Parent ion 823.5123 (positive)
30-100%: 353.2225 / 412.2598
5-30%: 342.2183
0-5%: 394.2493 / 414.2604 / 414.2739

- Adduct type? [2M+H]+
- What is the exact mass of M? 411.2522
- Chemical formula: C24H33N3O3
- What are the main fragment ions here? 412.2598 C24H34N3O3+; 353.2225 C22H29N2O2+; 342.2183 C20H28N3O2+
- Can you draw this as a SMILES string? CC(=O)NC12CC3CC(C1)CC(C(=O)NCc1cccc(NC(=O)C(C)C)c1)(C3)C2
- Compound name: 3-acetamido-N-{[3-(2-methylpropanamido)phenyl]methyl}adamantane-1-carboxamide
- Which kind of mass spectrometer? Bruker timsTOF Pro 2
- Collision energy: 40 eV
- CCS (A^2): 279.4
